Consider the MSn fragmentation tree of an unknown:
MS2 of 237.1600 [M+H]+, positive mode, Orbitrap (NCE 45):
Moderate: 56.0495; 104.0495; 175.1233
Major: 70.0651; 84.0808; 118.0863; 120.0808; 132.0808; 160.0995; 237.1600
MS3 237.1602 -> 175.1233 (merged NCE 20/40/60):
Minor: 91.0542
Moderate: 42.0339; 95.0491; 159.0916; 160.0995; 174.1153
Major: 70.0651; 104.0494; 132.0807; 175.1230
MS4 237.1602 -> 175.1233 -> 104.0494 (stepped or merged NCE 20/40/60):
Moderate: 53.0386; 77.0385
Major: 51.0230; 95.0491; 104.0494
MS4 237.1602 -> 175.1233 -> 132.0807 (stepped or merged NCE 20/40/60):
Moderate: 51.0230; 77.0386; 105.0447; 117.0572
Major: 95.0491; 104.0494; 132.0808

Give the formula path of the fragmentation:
C13H21N2O2+ -(C2H6O2)-> C11H15N2+ -(C4H9N)-> C7H6N+
C13H21N2O2+ -(C2H6O2)-> C11H15N2+ -(C2H5N)-> C9H10N+
Formula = C13H20N2O2
Smiles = c1ccccc1N1CCN(CC(O)CO)CC1
